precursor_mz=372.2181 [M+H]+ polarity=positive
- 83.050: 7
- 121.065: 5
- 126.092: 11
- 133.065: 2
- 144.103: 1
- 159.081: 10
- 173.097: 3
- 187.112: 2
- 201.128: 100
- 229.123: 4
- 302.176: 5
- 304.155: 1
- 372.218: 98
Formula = C22H29NO4
Smiles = COc1ccc(C2(C(=O)N3CCOC4(CCOC4)C3)CC3(CCC3)C2)cc1
Instrument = Bruker timsTOF Pro 2
Collision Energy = 20 eV
Ccs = 189.2
